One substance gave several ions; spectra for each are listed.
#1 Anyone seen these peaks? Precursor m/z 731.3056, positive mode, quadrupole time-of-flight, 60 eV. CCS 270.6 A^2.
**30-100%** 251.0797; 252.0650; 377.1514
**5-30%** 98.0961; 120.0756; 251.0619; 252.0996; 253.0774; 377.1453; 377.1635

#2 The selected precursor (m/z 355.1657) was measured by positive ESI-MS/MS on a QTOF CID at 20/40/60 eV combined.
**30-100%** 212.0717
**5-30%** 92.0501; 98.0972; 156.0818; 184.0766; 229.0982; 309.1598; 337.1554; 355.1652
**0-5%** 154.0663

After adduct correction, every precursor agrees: 354.1582 from 731.3056 as [2M+Na]+, 354.1584 from 355.1657 as [M+H]+.
Which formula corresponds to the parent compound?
C20H22N2O4
Main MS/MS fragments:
from the [M+H]+ precursor, 309.1598 C19H21N2O2+; 212.0717 C13H10NO2+; 156.0818 C11H10N+; 98.0972 C6H12N+; 92.0501 C6H6N+
Library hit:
1-{3-[(pyridin-3-yl)methoxy]benzamido}cyclohexane-1-carboxylic acid
2D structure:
O=C(NC1(C(=O)O)CCCCC1)c1cccc(OCc2cccnc2)c1
